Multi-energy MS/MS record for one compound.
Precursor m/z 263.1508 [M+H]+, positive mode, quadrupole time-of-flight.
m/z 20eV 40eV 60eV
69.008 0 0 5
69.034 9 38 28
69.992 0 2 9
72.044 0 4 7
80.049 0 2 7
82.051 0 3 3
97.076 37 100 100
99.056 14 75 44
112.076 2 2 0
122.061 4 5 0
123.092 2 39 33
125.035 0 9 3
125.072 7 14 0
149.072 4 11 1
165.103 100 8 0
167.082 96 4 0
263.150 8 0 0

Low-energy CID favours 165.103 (C9H13N2O+), whereas high-energy CID favours 97.076 (C5H9N2+).
For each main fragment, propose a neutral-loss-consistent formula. 167.082 C8H11N2O2+; 165.103 C9H13N2O+; 149.072 C8H9N2O+; 125.072 C6H9N2O+; 123.092 C7H11N2+; 99.056 C4H7N2O+; 97.076 C5H9N2+; 69.034 C4H5O+. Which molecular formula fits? C13H18N4O2. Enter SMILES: Cc1cc(C)n(C(C)CC(=O)Nc2cc(C)on2)n1.
